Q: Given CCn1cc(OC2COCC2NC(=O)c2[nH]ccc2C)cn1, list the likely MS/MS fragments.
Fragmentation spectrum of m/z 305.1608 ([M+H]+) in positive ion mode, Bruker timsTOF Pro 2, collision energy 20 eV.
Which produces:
# Strong, > 30 %
108.0450 198.1242
# Medium, 5–30 %
305.1614 224.1035 181.0980
# Weak, ≤ 5 %
287.1549 82.0654
Ion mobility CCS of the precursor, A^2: 167.7
